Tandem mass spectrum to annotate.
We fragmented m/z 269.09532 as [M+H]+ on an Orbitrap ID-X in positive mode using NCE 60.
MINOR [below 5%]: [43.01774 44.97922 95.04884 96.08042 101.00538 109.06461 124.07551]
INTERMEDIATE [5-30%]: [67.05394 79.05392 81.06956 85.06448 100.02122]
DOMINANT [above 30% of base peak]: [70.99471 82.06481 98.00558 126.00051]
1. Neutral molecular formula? C12H16N2O3S
2. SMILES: Cc1ncsc1C(=O)N1CCC(CC(=O)O)CC1
